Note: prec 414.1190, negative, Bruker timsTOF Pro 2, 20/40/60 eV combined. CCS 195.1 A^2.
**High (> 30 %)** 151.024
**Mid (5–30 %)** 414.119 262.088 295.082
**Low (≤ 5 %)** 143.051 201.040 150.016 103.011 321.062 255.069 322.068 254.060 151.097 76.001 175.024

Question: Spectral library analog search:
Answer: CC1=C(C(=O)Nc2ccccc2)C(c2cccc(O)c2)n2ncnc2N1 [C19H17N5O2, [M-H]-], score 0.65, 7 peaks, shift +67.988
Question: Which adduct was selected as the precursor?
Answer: [M-H]-
Question: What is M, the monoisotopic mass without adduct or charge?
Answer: 415.1256
Question: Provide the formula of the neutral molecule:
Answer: C20H16F3N5O2
Question: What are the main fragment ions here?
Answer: 295.082 C13H10F3N4O-, 262.088 C17H12NO2-, 201.040 C7H4F3N4-, 151.024 C3H2F3N4-, 143.051 C10H7O-
Question: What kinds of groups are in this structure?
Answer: amide; phenol; benzene ring; trifluoromethyl
Question: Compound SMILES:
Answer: CC1=C(C(=O)Nc2ccccc2)C(c2cccc(O)c2)n2nc(C(F)(F)F)nc2N1
